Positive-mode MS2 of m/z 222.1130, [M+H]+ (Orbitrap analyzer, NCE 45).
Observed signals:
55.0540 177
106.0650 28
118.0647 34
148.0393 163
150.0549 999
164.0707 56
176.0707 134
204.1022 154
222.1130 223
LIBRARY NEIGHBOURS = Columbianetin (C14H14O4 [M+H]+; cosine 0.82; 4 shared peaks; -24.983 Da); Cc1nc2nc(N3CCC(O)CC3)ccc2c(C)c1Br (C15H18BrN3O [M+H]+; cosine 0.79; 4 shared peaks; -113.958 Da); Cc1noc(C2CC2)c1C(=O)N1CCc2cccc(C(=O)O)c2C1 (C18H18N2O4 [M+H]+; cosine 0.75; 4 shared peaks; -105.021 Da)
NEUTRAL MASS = 221.1052
FORMULA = C12H15NO3
FRAGMENTS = 204.1022 C12H14NO2+, 176.0707 C10H10NO2+, 164.0707 C9H10NO2+, 150.0549 C8H8NO2+, 148.0393 C8H6NO2+, 118.0647 C8H8N+, 55.0540 C4H7+
GROUPS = carboxylic acid; alcohol; aniline nitrogen; benzene ring; piperidine
SMILES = O=C(O)c1ccc(N2CCC(O)CC2)cc1
NAME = 4-(4-hydroxypiperidin-1-yl)benzoic acid
